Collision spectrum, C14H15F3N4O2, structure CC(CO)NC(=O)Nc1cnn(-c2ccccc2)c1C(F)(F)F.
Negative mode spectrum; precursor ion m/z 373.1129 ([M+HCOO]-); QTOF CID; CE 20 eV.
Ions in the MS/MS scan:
M/Z;INTENSITY
100.0379;14
100.0406;72
159.0344;9
179.0408;19
206.0524;17
206.0584;7
226.0593;100
327.1060;65
CCS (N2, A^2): 182.5
